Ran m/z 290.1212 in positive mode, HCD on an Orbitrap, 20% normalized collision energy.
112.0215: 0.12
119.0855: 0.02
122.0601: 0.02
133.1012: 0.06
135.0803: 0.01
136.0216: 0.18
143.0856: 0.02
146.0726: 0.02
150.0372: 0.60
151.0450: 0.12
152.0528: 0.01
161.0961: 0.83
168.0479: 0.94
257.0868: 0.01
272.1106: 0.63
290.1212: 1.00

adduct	[M+H]+
formula	C16H19NO2S
fragments	272.1106 C16H18NOS+, 168.0479 C8H10NOS+, 161.0961 C11H13O+, 150.0372 C8H8NS+, 136.0216 C7H6NS+
smiles	Cc1cccc(C)c1OCC(O)CSc1ccccn1
